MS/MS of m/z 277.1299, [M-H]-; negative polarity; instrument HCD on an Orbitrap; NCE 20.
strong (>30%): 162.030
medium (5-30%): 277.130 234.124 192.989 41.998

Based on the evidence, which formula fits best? C13H18N4O3
The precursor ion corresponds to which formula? C13H17N4O3-
Formula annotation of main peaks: 234.124 C12H16N3O2-, 162.030 C7H4N3O2-, 41.998 CNO-
Give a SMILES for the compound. CN(CC1CCOC1)C(=O)Nc1cccc(C(N)=O)n1
